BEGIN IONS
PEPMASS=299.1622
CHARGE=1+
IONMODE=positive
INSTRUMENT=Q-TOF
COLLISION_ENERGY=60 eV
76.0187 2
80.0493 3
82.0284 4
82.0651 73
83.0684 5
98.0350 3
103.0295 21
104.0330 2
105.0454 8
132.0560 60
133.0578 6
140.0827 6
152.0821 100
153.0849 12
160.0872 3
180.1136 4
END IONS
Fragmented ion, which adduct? [M+H]+. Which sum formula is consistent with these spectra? C15H18N6O. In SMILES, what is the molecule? N#Cc1ccc(NCCCn2nc3n(c2=O)CCCC3)nc1.
